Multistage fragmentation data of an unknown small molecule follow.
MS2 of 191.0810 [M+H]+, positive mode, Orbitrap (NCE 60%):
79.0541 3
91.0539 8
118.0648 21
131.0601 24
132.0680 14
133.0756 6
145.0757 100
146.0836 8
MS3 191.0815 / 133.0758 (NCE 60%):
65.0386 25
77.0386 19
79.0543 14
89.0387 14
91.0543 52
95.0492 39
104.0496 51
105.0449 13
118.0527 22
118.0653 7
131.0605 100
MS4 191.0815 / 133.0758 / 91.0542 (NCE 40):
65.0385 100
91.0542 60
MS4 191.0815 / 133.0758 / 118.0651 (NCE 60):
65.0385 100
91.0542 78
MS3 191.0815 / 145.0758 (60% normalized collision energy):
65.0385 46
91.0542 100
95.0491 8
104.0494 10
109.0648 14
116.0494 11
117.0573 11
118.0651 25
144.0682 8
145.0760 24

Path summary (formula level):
C10H11N2O2+, minus C2H2O2 gives C8H9N2+, minus CH2N2 gives C7H7+
C10H11N2O2+, minus C2H2O2 gives C8H9N2+, minus HN gives C8H8N+
C10H11N2O2+, minus CH2O2 gives C9H9N2+
Question: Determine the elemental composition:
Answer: C10H10N2O2
Question: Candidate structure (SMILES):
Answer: Cc1ccc2c(c1)ncn2CC(=O)O
